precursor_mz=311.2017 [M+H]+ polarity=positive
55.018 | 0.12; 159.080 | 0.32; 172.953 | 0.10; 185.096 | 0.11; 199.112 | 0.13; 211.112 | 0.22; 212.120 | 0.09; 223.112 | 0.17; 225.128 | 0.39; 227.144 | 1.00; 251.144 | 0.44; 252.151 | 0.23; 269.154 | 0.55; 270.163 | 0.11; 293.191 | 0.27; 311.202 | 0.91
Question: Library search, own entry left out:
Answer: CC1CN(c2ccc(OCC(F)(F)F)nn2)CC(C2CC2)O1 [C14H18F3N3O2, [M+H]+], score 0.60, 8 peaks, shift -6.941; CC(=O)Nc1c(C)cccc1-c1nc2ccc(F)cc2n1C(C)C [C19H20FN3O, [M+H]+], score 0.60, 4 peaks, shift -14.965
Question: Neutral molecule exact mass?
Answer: 310.1933
Question: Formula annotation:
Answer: C21H26O2
Question: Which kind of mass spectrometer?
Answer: Orbitrap ID-X
Question: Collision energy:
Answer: NCE 30%
